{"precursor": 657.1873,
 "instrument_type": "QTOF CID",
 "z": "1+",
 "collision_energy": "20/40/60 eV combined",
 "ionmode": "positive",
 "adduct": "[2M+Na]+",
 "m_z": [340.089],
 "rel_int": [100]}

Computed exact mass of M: 317.0987. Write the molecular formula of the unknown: C13H14F3N3O3.
